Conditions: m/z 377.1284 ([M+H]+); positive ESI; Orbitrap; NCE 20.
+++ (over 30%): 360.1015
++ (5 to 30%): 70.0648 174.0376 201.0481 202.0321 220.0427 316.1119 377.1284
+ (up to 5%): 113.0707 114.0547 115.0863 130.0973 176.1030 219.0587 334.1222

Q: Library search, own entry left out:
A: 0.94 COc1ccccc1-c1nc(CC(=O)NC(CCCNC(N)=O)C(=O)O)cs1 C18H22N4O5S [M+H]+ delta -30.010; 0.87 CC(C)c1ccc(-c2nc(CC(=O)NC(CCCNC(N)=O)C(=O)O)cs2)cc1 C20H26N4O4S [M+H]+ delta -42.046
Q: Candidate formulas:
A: C12H23F2N2O7P (+0.1 ppm), C25H16N2O2 (-0.1 ppm), C17H20N4O4S (+1.6 ppm), C12H27Cl2N4O3P (+3.6 ppm), C16H22ClF5O2 (-4.6 ppm); 63 CHNOPSFCl formulas within 5 ppm
Q: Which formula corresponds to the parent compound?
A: C17H20N4O4S
Q: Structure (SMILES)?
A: NC(=O)NCCCC(NC(=O)Cc1csc(-c2ccccc2)n1)C(=O)O
